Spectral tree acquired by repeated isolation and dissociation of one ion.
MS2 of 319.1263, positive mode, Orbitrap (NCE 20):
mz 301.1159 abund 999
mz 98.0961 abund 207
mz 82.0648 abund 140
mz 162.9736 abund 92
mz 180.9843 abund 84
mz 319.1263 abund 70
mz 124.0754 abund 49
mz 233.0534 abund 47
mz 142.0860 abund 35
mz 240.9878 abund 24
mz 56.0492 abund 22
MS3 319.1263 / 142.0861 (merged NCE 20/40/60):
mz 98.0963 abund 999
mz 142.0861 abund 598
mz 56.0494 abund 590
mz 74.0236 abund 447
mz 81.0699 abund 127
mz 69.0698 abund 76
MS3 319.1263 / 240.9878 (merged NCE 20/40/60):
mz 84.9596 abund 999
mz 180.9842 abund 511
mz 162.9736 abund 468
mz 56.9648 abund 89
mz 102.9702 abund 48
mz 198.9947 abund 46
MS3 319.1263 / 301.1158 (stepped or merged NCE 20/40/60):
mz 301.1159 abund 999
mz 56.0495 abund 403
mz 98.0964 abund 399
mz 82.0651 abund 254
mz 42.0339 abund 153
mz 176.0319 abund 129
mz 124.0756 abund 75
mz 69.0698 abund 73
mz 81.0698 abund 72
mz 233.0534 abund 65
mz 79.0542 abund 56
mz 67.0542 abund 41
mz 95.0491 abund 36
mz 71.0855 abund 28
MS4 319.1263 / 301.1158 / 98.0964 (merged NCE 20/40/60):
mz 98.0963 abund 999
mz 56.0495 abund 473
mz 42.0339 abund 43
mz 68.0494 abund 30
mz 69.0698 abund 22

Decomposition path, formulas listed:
C14H18F3N2O3+, minus C7H6F3NO gives C7H12NO2+
C14H18F3N2O3+, minus H2O gives C14H16F3N2O2+, minus C8H4F3NO2 gives C6H12N+
{"adduct": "[M+H]+", "formula": "C14H17F3N2O3", "smiles": "CC1(O)CCN(C(=O)Nc2ccc(OC(F)(F)F)cc2)CC1"}
